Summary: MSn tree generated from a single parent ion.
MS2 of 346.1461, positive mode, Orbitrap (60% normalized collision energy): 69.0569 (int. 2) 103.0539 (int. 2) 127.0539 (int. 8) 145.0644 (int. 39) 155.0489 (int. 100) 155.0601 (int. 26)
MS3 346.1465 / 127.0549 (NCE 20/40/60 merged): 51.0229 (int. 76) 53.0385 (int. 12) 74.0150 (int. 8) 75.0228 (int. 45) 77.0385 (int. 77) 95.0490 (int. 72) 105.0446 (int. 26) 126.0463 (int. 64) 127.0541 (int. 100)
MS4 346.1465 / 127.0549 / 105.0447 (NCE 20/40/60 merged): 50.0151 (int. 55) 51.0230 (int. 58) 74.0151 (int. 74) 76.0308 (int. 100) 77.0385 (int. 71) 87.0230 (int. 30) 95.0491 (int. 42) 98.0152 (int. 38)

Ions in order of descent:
C19H24NO3S+, minus C9H17NO3S gives C10H7+
Which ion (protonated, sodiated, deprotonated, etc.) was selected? [M+H]+. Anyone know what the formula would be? C19H23NO3S. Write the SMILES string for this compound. CC(C)(C)S(=O)(=O)C1CCN(C(=O)c2ccc3ccccc3c2)C1.
